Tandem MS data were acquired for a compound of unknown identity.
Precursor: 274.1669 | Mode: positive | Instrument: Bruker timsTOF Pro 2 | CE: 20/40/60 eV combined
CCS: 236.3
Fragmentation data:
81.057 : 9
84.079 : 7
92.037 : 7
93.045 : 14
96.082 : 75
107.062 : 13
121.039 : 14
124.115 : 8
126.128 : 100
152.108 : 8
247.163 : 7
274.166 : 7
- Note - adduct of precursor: [M+H]+
- Neutral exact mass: 273.1590
- Which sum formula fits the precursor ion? C14H20N5O+
- Annotation, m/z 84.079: C5H10N+
- Which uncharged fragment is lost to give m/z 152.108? C5H6N4
- Composition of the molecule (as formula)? C14H19N5O
- Structure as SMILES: CCC1CCCCCN1C(=O)c1ccc2nnnn2c1
